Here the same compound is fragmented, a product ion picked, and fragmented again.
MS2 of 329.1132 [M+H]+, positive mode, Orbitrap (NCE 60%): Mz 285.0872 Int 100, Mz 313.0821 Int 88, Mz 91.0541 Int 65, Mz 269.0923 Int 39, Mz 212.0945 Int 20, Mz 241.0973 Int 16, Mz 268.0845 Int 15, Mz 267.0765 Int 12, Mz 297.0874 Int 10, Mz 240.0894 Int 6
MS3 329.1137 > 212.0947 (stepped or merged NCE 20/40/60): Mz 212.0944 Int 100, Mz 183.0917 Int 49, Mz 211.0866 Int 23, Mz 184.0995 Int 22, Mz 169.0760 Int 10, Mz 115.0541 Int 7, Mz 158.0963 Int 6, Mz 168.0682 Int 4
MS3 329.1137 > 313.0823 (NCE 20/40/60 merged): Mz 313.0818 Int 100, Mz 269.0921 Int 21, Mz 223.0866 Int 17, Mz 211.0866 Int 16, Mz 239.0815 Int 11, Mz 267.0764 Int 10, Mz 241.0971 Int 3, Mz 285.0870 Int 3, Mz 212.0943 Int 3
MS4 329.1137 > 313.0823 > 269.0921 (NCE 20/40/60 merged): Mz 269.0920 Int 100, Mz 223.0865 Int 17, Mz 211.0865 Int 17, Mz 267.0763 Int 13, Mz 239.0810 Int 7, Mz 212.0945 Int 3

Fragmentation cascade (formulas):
C17H17N2O5+ -(CH4)-> C16H13N2O5+ -(CO2)-> C15H13N2O3+
Q: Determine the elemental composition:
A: C17H16N2O5
Q: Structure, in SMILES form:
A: OC(=O)c1c(C)nc(C)c2c(O)nc3cc(OC)c(OC)cc3c12
